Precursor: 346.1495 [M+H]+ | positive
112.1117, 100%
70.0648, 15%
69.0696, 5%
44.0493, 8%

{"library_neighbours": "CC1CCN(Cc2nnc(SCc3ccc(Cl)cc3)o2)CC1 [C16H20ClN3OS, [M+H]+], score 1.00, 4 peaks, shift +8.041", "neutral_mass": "345.1423", "candidate_formulas": "C17H20FN5S (-0.4 ppm), C11H19F4N5O3 (-0.5 ppm), C16H24FNO4S (+3.5 ppm), C15H27Cl2F2NO (-4.5 ppm); 28 CHNOPSFCl formulas within 5 ppm", "formula": "C17H20FN5S", "name": "6-(4-fluorophenyl)-3-[(4-methyl-1-piperidinyl)methyl]-7H-[1,2,4]triazolo[3,4-b][1,3,4]thiadiazine", "smiles": "CC1CCN(Cc2nnc3n2N=C(c2ccc(F)cc2)CS3)CC1", "instrument": "Orbitrap ID-X", "collision_energy": "60% (normalized)"}
